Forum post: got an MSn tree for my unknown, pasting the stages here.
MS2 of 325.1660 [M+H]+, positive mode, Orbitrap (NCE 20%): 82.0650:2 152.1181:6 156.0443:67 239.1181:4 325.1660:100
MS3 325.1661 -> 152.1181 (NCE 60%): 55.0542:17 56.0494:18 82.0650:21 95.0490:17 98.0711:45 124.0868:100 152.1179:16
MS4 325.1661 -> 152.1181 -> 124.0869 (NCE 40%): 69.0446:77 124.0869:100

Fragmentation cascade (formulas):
C18H21N4O2+ -(C10H7NO2)-> C8H14N3+ -(C2H4)-> C6H10N3+
Formula	C18H20N4O2
Smiles	O=C(c1cncc2ccccc12)N1CCC(N2CCNC2=O)CC1
